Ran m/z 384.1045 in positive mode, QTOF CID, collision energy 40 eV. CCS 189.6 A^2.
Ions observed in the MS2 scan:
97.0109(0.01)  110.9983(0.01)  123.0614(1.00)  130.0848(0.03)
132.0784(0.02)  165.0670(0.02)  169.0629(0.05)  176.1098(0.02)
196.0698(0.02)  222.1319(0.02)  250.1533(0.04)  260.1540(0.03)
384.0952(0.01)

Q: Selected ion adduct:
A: [M+Na]+
Q: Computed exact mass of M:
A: 361.1148
Q: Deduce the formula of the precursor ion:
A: C19H20FNNaO3S+
Q: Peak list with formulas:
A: 169.0629 C10H10NaO+, 123.0614 C8H8F+
Q: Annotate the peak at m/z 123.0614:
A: C8H8F+
Q: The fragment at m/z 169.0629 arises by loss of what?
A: C9H10FNO2S
Q: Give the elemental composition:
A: C19H20FNO3S
Q: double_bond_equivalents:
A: 10
Q: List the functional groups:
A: sulfonamide, benzene ring, pyrrolidine, aryl fluoride
Q: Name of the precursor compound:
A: 1'-[(2-fluoro-4-methylphenyl)methanesulfonyl]-3H-spiro[2-benzofuran-1,3'-pyrrolidine]
Q: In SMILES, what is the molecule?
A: c1cc(C)cc(F)c1CS(=O)(=O)N1CCC2(C1)OCc1ccccc12
